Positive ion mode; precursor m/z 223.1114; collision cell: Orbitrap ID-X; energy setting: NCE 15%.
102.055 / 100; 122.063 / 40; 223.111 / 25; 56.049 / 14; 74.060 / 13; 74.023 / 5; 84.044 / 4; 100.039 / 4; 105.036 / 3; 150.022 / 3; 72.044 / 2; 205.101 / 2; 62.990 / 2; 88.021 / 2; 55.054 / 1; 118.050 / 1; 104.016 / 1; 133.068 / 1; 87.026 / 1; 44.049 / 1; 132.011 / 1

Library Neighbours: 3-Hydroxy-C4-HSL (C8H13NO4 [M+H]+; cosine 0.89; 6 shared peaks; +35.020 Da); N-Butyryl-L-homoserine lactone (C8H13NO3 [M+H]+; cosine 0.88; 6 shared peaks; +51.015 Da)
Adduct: [M+H]+
Formula: C8H18N2O3S
Precursor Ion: C8H19N2O3S+
Fragments: 122.063 C4H12NOS+; 102.055 C4H8NO2+; 56.049 C3H6N+
Smiles: CCCCS(=N)(=O)CCC(N)C(=O)O
Name: l-buthionine sulfoximine
